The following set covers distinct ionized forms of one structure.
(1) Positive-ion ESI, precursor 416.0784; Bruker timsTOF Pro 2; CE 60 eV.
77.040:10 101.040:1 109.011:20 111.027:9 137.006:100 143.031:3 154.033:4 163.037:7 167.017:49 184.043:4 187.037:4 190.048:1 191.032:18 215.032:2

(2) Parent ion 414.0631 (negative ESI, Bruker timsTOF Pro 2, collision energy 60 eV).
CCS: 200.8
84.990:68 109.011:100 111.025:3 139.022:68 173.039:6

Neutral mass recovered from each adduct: 415.0711 from 416.0784 as [M+H]+; 415.0704 from 414.0631 as [M-H]-.
Which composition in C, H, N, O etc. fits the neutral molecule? C18H16F3NO5S
Annotate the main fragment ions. from the [M-H]- precursor, 139.022 C7H7OS-; 109.011 C6H5S-; 84.990 CF3O-
Give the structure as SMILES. O=C(O)CC(NC(=O)c1cc2c(s1)CCOC2)c1ccc(OC(F)(F)F)cc1
